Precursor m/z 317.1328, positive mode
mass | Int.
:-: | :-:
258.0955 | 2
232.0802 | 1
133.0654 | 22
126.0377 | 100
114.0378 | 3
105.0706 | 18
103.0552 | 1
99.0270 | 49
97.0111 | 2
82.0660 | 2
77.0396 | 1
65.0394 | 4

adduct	[M+H]+
neutral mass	316.1245
formula	C17H20N2O2S
rdbe	9
smiles	CCc1cnc(CN(C)C(=O)C2CCc3ccccc3O2)s1
instrument	Bruker timsTOF Pro 2
collision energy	40 eV
ccs	169.5
